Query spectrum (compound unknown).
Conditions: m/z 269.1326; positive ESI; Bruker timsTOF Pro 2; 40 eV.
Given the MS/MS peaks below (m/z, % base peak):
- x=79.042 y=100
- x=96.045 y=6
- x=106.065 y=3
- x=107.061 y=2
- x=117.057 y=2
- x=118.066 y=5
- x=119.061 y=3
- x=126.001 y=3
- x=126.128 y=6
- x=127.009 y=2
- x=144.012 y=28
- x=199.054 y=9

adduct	[M+H]+
precursor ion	C13H21N2O2S+
fragments	199.054 C8H11N2O2S+, 144.012 C5H6NO2S+, 126.128 C8H16N+, 126.001 C5H4NOS+, 79.042 C5H5N+
formula	C13H20N2O2S
groups	sulfonamide, pyridine
name	N-cyclopropyl-N-(3-methylbutan-2-yl)pyridine-3-sulfonamide
smiles	CC(C)C(C)N(C1CC1)S(=O)(=O)c1cccnc1
